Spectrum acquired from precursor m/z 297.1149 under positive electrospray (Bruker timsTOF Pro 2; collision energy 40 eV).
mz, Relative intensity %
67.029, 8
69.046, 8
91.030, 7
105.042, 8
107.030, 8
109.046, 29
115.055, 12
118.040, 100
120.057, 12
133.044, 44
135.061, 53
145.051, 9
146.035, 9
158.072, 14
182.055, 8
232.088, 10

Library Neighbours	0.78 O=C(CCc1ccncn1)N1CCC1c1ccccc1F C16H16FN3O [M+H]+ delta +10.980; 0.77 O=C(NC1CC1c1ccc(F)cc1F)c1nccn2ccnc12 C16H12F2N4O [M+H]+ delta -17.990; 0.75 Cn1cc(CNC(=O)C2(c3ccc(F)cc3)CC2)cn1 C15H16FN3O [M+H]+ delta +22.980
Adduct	[M+H]+
Candidate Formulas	C16H13FN4O (+1.0 ppm), C11H13F5N4 (+5.4 ppm), C9H10F2N10 (+6.2 ppm); 34 CHNOPSFCl formulas within 10 ppm
Formula	C16H13FN4O
Precursor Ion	C16H14FN4O+
Fragments	146.035 C7H4N3O+, 135.061 C9H8F+, 133.044 C9H6F+, 118.040 C6H4N3+, 109.046 C7H6F+
Diagnostic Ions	109.046 = fluorobenzyl
Smiles	O=C(NC1CC1c1ccc(F)cc1)c1nccn2ccnc12
